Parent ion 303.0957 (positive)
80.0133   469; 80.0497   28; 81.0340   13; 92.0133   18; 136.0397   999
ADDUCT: [M+H]+
CANDIDATE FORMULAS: C13H13F3N2O3 (+2.0 ppm), C12H24Cl2O2S (+3.4 ppm), C18H19ClS (-3.9 ppm), C11H10F4N6 (-6.2 ppm); 51 CHNOPSFCl formulas within 10 ppm
FORMULA: C13H13F3N2O3
PRECURSOR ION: C13H14F3N2O3+
FRAGMENTS: 136.0397 C7H6NO2+; 80.0133 C4H2NO+
RDBE: 7
SMILES: O=C(c1ccc2c(n1)OCCO2)N1CCC(C(F)(F)F)C1
INSTRUMENT: Bruker timsTOF Pro 2
COLLISION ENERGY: 60 eV
CCS: 160.5
